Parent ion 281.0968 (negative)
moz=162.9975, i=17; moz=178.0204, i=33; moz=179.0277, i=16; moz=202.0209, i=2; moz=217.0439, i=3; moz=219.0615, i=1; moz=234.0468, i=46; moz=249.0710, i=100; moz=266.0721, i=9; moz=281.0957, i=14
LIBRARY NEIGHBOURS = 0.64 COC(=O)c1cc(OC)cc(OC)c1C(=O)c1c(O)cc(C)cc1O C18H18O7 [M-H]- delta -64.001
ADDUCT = [M-H]-
CANDIDATE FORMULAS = C13H18N2O3S (+0.9 ppm), C10H17ClF2N4O (-6.4 ppm), C14H19O4P (+7.0 ppm), C9H18N2O8 (-7.9 ppm); 32 CHNOPSFCl formulas within 10 ppm
FORMULA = C13H18N2O3S
SMILES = O(C)c1ccc2nc(SCC(COC)OC)[nH]c2c1
INSTRUMENT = Bruker timsTOF Pro 2
COLLISION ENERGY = 20 eV
CCS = 177.3
